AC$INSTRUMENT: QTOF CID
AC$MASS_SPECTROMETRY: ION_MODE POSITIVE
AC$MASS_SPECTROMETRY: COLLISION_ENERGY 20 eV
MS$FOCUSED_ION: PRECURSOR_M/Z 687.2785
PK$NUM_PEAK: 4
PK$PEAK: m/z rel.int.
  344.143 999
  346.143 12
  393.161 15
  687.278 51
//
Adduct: [2M+H]+
Formula: C18H21N3O2S
Fragments: 344.143 C18H22N3O2S+
